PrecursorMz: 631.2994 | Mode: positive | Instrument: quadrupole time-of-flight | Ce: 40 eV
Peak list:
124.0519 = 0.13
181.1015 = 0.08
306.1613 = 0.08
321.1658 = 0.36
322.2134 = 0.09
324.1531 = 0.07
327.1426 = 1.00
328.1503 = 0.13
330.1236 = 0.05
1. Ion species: [2M+Na]+
2. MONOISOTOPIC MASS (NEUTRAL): 304.1535
3. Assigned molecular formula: C15H20N4O3
4. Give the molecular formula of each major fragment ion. 327.1426 C15H20N4NaO3+
5. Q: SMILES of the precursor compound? c1(CC)[nH]ccc1C(=O)NC1COCC1Oc1cnn(C)c1
